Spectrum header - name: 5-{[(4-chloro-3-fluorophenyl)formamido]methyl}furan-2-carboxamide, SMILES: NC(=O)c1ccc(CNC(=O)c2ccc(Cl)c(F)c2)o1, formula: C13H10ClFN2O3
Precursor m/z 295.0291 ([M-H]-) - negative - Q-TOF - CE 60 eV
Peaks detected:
    94.031  8
    108.986  100 C6H2Cl-
    128.991  30 C6H3ClF-
